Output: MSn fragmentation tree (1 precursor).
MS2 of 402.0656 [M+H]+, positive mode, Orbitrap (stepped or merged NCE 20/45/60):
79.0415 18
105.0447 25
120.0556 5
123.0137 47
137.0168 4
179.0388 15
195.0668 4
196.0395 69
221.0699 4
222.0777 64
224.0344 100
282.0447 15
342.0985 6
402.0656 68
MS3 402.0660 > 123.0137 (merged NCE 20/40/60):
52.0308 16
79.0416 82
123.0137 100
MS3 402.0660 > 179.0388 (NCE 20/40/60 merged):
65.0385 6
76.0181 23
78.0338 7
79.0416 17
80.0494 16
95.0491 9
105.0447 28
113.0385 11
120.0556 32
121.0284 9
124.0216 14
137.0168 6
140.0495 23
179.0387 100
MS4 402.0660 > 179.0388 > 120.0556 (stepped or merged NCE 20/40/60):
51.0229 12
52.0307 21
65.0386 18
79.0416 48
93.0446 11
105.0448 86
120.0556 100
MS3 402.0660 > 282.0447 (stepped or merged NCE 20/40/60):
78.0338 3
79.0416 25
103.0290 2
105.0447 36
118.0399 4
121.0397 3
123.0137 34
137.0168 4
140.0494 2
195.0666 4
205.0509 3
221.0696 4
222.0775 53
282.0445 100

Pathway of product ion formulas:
C20H12N5O3S+ -(C13H5NO3)-> C7H7N4S+ -(CHNS)-> C6H6N3+
Q: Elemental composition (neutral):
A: C20H11N5O3S
Q: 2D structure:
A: N=C1C(=Cc2coc3ccccc3c2=O)C(=O)N=C2SC(c3ccncc3)=NN12
